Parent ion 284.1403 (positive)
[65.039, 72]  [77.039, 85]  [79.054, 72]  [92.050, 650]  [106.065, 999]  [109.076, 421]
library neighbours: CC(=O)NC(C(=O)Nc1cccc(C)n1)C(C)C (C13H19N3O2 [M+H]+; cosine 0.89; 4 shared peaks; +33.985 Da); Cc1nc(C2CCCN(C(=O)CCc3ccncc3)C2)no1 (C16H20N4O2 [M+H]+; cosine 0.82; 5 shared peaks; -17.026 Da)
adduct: [M+H]+
formula: C16H17N3O2
precursor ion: C16H18N3O2+
fragments: 109.076 C6H9N2+, 106.065 C7H8N+, 92.050 C6H6N+, 79.054 C6H7+, 77.039 C6H5+
diagnostic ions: 77.039 = phenyl
smiles: CC(=O)Nc1ccc(CC(=O)Nc2cc(C)ccn2)cc1
instrument: Bruker timsTOF Pro 2
collision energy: 60 eV
ccs: 167.1
